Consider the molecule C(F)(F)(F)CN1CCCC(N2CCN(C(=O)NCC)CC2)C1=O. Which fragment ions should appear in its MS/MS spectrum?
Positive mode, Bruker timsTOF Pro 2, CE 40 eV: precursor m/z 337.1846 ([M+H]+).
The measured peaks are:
m/z | Intensity | Ion
87.0928 | 0.08 | C4H11N2+
110.0967 | 0.10 | C7H12N+
139.1254 | 0.08 | 
152.0687 | 1.00 | C6H9F3N+
209.0916 | 0.07 | C8H12F3N2O+
223.1058 | 0.23 | C9H14F3N2O+
224.1098 | 0.13 | 
250.1142 | 0.28 | 
266.1475 | 0.46 | C11H19F3N3O+
